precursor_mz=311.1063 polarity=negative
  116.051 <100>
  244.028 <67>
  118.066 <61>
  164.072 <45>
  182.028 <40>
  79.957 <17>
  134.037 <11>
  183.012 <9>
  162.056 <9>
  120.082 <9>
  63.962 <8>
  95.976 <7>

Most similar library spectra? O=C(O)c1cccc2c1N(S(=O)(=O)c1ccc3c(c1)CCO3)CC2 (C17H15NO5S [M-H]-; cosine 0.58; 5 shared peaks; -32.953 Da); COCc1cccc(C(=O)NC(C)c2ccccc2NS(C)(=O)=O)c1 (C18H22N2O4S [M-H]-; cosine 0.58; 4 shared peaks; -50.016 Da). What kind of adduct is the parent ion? [M-H]-. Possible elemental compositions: C17H16F4O (-0.5 ppm), C12H22FO6P (-0.7 ppm), C8H21N6O3PS (+0.7 ppm), C12H22F2N2OS2 (-1.9 ppm), C14H20N2O4S (-2.6 ppm); 25 CHNOPSFCl formulas within 5 ppm. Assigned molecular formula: C14H20N2O4S. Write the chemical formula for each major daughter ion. 164.072 C9H10NO2-; 118.066 C8H8N-; 116.051 C8H6N-. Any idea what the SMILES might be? O=C(O)c1cccc(CCNS(=O)(=O)N2CCCCC2)c1. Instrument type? Orbitrap ID-X, MSn scans merged into one pseudo-MS2. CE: merged NCE 20/30/40/45/60.
